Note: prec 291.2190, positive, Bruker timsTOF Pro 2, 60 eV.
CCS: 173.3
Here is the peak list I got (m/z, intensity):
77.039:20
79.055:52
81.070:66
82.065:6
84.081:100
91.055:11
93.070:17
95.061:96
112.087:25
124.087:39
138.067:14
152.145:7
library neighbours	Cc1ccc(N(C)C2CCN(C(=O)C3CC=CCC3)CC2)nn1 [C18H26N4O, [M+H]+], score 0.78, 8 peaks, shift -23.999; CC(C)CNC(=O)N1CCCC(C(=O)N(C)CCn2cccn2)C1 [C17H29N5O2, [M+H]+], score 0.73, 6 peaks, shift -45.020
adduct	[M+H]+
formula	C16H26N4O
groups	amide, tertiary amine, pyrrolidine, pyrazole
smiles	Cc1n[nH]c(C)c1NC(=O)CN1CCCC1C1CCCC1
name	2-(2-cyclopentylpyrrolidin-1-yl)-N-(3,5-dimethyl-1H-pyrazol-4-yl)acetamide
